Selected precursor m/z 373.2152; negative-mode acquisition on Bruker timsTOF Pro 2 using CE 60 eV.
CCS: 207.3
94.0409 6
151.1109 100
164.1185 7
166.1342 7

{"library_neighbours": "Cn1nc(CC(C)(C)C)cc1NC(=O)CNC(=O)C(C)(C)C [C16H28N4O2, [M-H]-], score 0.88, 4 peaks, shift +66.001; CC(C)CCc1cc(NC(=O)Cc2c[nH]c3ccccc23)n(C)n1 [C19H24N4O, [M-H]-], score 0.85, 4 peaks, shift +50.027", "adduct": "[M-H]-", "candidate_formulas": "C19H27FN6O (-1.5 ppm), C22H26N6 (+1.6 ppm), C18H34N2O4S (-3.9 ppm), C26H30O2 (-5.6 ppm), C17H32FN4O2P (-5.9 ppm); 44 CHNOPSFCl formulas within 10 ppm", "formula": "C19H27FN6O", "smiles": "CC(C)CCc1cc(NC(=O)NC2CCN(c3ncccc3F)C2)n(C)n1"}
